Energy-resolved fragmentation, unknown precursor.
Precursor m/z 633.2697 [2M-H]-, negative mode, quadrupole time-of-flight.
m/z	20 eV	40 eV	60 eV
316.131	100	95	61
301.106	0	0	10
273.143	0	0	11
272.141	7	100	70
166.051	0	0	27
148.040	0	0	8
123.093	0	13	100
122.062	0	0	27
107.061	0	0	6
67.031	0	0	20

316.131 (C16H18N3O4-) dominates at low energy and 123.093 (C7H11N2-) at high energy.
Question: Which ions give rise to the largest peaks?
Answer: 316.131 C16H18N3O4-; 272.141 C15H18N3O2-; 166.051 C8H8NO3-; 123.093 C7H11N2-; 122.062 C7H8NO-; 67.031 C3H3N2-
Question: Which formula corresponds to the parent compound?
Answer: C16H19N3O4
Question: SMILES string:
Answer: COc1cc(NC(=O)c2cnn(C(C)(C)C)c2)ccc1C(=O)O
